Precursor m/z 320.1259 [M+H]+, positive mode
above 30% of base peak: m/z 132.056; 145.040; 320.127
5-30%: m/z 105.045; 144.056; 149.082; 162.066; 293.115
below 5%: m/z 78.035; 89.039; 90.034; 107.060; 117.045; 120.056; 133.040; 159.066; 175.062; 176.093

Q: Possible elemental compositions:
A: C16H13N7O (+1.5 ppm), C21H15F2N (+4.3 ppm), C18H22ClNS (+7.8 ppm); 50 CHNOPSFCl formulas within 10 ppm
Q: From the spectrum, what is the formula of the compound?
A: C16H13N7O
Q: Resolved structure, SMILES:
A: c1ccc2[nH]nc(C(=O)NCc3ccc(-n4cncn4)nc3)c2c1
Q: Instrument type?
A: Bruker timsTOF Pro 2
Q: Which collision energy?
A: 20/40/60 eV combined
Q: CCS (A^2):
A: 186.1
